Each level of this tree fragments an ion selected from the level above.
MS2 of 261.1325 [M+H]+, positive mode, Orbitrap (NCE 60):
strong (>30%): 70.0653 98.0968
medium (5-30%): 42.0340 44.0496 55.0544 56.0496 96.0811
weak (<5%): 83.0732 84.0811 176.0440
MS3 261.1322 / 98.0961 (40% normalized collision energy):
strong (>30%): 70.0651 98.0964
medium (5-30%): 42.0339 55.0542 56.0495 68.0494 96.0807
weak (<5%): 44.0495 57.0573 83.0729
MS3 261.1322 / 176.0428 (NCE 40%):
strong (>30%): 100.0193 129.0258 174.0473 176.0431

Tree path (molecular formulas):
C11H16F3N4+, minus C5H4F3N3 gives C6H12N+
C11H16F3N4+, minus C5H11N gives C6H5F3N3+
Which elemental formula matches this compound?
C11H15F3N4
Please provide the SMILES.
CN1CCCC1CNc1nccc(C(F)(F)F)n1
